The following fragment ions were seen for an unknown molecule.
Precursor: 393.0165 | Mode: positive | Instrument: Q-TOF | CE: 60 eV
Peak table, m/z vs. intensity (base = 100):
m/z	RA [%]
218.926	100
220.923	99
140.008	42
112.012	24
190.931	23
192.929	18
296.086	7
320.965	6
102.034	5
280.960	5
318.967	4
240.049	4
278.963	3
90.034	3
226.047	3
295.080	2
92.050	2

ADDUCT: [M+H]+
FORMULA: C16H11BrF2N4O
SMILES: Fc1cc(Br)cc(F)c1C(=O)Nc1nc(C)nn1-c1ccccc1
